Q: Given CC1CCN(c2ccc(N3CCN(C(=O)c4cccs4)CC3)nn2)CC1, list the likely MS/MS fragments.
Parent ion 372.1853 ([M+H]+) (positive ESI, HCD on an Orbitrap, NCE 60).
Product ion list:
110.9896 100
260.1867 6
205.1445 6
219.1603 5
154.0318 5
122.0709 4
98.0961 4
217.1446 4
372.1846 3
178.1336 3
180.0475 2
192.1366 2
354.1739 2
